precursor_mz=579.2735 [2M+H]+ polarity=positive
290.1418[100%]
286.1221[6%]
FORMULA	C14H16FN5O
INSTRUMENT	Bruker timsTOF Pro 2
COLLISION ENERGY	20 eV
CCS	223.7
